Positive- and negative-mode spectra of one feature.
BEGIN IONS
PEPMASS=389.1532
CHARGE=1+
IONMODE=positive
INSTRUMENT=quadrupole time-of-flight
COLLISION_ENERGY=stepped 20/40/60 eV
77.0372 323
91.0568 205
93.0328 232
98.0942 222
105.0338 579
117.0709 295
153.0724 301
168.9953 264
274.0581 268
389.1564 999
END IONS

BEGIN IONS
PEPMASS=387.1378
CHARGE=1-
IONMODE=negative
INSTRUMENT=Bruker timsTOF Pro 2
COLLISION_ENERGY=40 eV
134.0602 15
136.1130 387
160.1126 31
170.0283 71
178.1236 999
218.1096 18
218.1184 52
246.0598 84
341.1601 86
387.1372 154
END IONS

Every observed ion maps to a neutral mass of 388.1459 from 389.1532 as [M+H]+, 388.1451 from 387.1378 as [M-H]-.
Question: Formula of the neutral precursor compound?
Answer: C20H24N2O4S
Question: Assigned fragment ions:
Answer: from the [M+H]+ precursor, 168.9953 C7H5O3S+, 105.0338 C7H5O+, 77.0372 C6H5+
Question: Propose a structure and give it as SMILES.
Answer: CC1CN(C(=O)c2cccc(S(=O)(=O)NCc3ccccc3)c2)CC(C)O1
